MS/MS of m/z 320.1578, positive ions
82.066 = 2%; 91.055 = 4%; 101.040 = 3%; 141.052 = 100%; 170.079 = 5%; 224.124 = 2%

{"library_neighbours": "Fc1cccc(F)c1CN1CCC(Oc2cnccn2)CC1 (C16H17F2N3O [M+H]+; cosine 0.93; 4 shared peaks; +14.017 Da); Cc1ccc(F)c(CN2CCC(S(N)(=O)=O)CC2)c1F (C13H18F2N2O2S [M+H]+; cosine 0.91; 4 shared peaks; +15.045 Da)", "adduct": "[M+H]+", "formula": "C17H19F2N3O", "rdbe": "9", "name": "2-[(1-{[3-(difluoromethyl)phenyl]methyl}piperidin-4-yl)oxy]pyrazine", "smiles": "FC(F)c1cccc(CN2CCC(Oc3cnccn3)CC2)c1", "instrument": "Bruker timsTOF Pro 2", "collision_energy": "40 eV", "ccs": "180.4"}
